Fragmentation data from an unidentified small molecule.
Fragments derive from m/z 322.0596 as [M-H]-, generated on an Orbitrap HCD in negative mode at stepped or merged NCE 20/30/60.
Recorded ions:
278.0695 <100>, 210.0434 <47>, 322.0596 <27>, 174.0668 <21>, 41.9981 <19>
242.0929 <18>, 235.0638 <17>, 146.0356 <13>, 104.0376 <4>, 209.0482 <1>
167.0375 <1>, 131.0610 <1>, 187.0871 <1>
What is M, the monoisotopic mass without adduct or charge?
323.0673
What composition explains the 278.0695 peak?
C13H13ClN3O2-
Loss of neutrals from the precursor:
CO2 (carbon dioxide) to 278.0695
Write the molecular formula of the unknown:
C14H14ClN3O4
What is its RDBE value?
9
What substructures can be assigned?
carboxylic acid; amide; urea; benzene ring; aryl chloride
Structure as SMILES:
O=C1NCCN1c1cc(NC(=O)C2(C(=O)O)CC2)ccc1Cl
